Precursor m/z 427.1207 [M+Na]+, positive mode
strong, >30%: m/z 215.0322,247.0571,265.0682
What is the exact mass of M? 404.1319
Formula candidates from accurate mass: C16H25ClF4N2OS (+0.6 ppm), C17H24O11 (-0.9 ppm), C12H21N8O6P (-1.7 ppm), C15H30Cl2N2O4S (+2.8 ppm); 84 CHNOPSFCl formulas within 5 ppm
Molecular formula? C17H24O11
Chemical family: Lipids and lipid-like molecules > Prenol lipids > Terpene glycosides
What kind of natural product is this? Terpenoids; Monoterpenoids
So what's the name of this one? Hastatoside
Best-matching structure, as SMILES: COC(=O)C1=COC(OC2OC(CO)C(O)C(O)C2O)C2C(C)CC(=O)C12O
Reported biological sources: Verbena officinalis, Penstemon secundiflorus and others
Instrument: Orbitrap ID-X
Which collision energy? NCE 60%
